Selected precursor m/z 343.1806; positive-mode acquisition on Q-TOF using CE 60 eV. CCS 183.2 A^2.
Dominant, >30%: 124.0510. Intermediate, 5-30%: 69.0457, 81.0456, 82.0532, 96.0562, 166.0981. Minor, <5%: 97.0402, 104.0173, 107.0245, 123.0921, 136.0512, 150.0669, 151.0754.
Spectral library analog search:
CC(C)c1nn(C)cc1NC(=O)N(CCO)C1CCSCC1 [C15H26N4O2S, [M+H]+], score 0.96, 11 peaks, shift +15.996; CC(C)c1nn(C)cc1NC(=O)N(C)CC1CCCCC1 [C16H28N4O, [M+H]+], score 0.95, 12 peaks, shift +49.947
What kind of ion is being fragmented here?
[M+H]+
Determine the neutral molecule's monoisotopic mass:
342.1726
State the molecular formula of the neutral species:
C15H26N4O3S
Structure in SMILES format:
CC(C)c1nn(C)cc1NC(=O)N1CCC(C)(C)S(=O)(=O)CC1
